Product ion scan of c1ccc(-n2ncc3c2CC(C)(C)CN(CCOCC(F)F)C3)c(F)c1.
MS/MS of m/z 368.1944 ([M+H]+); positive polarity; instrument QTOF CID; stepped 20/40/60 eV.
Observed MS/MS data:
84.081 43 C5H10N+
115.055 69
124.057 33 C4H8F2NO+
142.065 48
145.045 31
146.050 39
147.050 25
148.056 49
161.064 40
162.072 190 C7H10F2NO+
169.076 60 C11H9N2+
172.056 64
173.056 30
174.059 119
188.075 38 C8H10F2N2O+
189.083 867
231.130 44
245.146 70
368.195 999 C19H25F3N3O+
